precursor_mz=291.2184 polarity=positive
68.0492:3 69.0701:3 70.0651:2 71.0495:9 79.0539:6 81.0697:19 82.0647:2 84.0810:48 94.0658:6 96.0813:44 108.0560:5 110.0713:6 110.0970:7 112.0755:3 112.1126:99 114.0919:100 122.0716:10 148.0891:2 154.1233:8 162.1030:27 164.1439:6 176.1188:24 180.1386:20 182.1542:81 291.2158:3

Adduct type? [M+H]+. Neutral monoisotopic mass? 290.2107. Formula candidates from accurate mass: C16H26N4O (+1.6 ppm), C16H34S2 (+3.2 ppm), C14H31N2O2P (-4.1 ppm), C15H30O5 (+6.2 ppm); 7 CHNOPSFCl formulas within 10 ppm. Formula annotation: C16H26N4O. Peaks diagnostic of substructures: 84.0810 = tetrahydropyridinium (piperidine type). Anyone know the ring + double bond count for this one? 6. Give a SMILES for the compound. n1ncccc1N(C)C1CCN(CCC2(O)CCC2)CC1. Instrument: Bruker timsTOF Pro 2. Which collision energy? 40 eV. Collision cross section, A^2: 165.8.
